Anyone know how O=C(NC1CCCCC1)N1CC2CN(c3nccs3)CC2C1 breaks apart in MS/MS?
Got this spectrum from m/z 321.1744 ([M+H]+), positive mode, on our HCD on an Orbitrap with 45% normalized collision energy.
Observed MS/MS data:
Low abundance (up to 5%) at m/z 70.065 [C4H8N+] 72.044 [C3H6NO+] 83.085 [C6H11+] 113.016 [C4H5N2S+] 151.032 [C7H7N2S+] 158.060 160.038 175.123 [C11H15N2+] 194.075 [C9H12N3S+] 202.134 [C12H16N3+].
Less abundant (5 to 30%) at m/z 44.049 [C2H6N+] 86.005 [C3H4NS+] 127.032 [C5H7N2S+] 144.080 163.032 [C8H7N2S+] 186.091 222.070 [C10H12N3OS+] 321.171.
Abundant (over 30%) at m/z 196.090 [C9H14N3S+].
